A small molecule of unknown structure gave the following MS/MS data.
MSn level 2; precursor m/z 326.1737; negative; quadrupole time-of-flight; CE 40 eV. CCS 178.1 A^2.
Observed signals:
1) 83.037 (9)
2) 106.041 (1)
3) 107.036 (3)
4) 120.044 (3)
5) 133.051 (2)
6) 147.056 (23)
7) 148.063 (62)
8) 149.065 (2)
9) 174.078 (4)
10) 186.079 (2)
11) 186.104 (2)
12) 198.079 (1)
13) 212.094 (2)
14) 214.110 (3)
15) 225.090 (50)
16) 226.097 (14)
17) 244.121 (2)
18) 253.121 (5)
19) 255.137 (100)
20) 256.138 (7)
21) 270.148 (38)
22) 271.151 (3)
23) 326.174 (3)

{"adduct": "[M-H]-", "formula": "C16H21N7O", "smiles": "CCc1nnc(CC2CCC(Nc3cc(C)nc4ncnn34)C2)o1"}
